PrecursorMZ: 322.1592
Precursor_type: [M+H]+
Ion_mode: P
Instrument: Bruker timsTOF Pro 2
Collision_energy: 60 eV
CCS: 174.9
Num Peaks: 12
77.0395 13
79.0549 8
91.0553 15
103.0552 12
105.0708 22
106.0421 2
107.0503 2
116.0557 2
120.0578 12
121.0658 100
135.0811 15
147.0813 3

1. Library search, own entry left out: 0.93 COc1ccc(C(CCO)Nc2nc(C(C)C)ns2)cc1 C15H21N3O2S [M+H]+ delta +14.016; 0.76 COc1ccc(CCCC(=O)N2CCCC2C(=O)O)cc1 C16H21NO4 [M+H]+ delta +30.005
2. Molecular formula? C16H23N3O2S
3. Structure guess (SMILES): COc1ccc(C(CCO)Nc2nc(CC(C)C)ns2)cc1
4. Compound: 3-(4-methoxyphenyl)-3-{[3-(2-methylpropyl)-1,2,4-thiadiazol-5-yl]amino}propan-1-ol
